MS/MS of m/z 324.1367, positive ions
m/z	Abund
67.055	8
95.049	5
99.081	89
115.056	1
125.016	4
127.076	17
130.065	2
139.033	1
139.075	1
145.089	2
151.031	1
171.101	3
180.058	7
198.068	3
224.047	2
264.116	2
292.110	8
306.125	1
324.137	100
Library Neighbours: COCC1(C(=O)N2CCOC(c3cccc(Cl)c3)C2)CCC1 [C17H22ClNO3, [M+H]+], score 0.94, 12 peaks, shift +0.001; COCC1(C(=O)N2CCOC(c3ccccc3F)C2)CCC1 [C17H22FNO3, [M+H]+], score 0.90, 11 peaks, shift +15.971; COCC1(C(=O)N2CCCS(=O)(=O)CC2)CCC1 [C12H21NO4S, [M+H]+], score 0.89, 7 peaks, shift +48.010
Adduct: [M+H]+
Neutral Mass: 323.1288
Candidate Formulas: C18H17F4N (-0.9 ppm), C10H21F4N3O2S (+1.1 ppm), C17H22ClNO3 (+1.9 ppm); 42 CHNOPSFCl formulas within 10 ppm
Formula: C17H22ClNO3
Fragments: 292.110 C16H19ClNO2+; 180.058 C10H11ClN+; 127.076 C7H11O2+; 99.081 C6H11O+; 67.055 C5H7+
Neutral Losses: CH4O (methanol) to 292.110
Groups: amide; methoxy; benzene ring; morpholine; aryl chloride
Smiles: C1CN(C(=O)C2(COC)CCC2)CC(c2ccc(Cl)cc2)O1
Instrument: Bruker timsTOF Pro 2
Collision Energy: 20/40/60 eV combined
Ccs: 175.4
